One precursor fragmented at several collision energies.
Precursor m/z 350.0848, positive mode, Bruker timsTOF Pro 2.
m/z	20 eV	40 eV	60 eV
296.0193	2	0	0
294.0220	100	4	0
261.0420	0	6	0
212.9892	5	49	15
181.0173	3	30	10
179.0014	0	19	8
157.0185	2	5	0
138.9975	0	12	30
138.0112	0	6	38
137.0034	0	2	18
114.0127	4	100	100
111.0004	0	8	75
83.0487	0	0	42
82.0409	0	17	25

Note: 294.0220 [C11H9ClN5OS+] is the top peak at low CE, replaced by 114.0127 [C3H4N3S+] once the energy is high.
Adduct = [M+H]+
Fragments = 294.0220 C11H9ClN5OS+, 212.9892 C8H6ClN2OS+, 179.0014 C8H4ClN2O+, 114.0127 C3H4N3S+, 82.0409 C3H4N3+
Formula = C15H16ClN5OS
Smiles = CC(C)(C)n1ncnc1CSc1nnc(-c2cccc(Cl)c2)o1
